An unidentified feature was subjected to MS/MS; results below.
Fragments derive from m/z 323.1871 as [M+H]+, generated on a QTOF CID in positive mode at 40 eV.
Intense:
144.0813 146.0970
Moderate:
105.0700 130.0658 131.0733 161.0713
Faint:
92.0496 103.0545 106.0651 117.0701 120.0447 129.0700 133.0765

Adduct [M+H]+ -> M = 323.1871 - 1.0073 = 322.1798 Da
Entry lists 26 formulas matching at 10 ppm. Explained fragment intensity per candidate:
C19H22N4O +1.4 ppm, 100%
C16H23FN4O2 -2.1 ppm, 100%
C17H27N2O2P -3.7 ppm, 100%
C18H27ClN2O -4.2 ppm, 100%
C16H26N4OS -9.0 ppm, 100%
Result: C19H22N4O (+1.4 ppm, RDBE 11). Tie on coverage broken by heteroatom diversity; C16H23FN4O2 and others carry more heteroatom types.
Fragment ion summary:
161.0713 C9H9N2O+, loss of C10H14N2
146.0970 C10H12N+, loss of C9H11N3O
144.0813 C10H10N+, loss of C9H13N3O
133.0765 C8H9N2+, loss of C11H14N2O
131.0733 C9H9N+, loss of C10H14N3O
130.0658 C9H8N+, loss of C10H15N3O
105.0700 C8H9+, loss of C11H14N4O
Best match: 4-cyclopropyl-2-methyl-N-(2-methyl-1,2,3,4-tetrahydroisoquinolin-4-yl)pyrimidine-5-carboxamide (C19H22N4O), SMILES c1cccc2c1CN(C)CC2NC(=O)c1cnc(C)nc1C1CC1
